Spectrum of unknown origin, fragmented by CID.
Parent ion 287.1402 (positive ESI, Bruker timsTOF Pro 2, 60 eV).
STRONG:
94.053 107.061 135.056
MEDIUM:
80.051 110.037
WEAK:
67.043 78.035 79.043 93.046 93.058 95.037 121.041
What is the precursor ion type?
[M+H]+
MONOISOTOPIC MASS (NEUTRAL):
286.1317
Ion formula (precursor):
C16H19N2O3+
Fragment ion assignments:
135.056 C7H7N2O+; 107.061 C6H7N2+; 94.053 C5H6N2+
What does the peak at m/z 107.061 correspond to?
C6H7N2+
The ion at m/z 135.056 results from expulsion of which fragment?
C9H12O2
What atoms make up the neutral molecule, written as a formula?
C16H18N2O3
Ring/double-bond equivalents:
9
Substructures:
amide, benzene ring, pyridine
Canonical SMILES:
CCCOc1ccc(OCC(=O)Nc2cccnc2)cc1
